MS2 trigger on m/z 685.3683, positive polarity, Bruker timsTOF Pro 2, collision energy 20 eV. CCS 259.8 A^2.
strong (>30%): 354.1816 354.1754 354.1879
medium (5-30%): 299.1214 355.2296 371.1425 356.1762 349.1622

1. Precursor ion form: [2M+Na]+
2. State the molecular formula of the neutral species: C18H25N3O3
